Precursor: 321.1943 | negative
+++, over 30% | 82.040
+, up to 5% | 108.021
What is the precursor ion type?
[M-H]-
Monoisotopic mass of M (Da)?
322.2005
Formula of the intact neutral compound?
C16H26N4O3
MS2 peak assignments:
108.021 C4H2N3O-, 82.040 C3H4N3-
What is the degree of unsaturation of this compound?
6
What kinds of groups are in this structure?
amide; alcohol; methoxy; tertiary amine; pyrrolidine; pyrazole
Resolved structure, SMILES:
COC1CC(CO)N(CC(=O)Nc2ccnn2C2CCCC2)C1
Name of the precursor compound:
N-(1-cyclopentyl-1H-pyrazol-5-yl)-2-[(2S,4S)-2-(hydroxymethyl)-4-methoxypyrrolidin-1-yl]acetamide
Which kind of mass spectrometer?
Bruker timsTOF Pro 2
CE:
60 eV
Collision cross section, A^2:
186.7
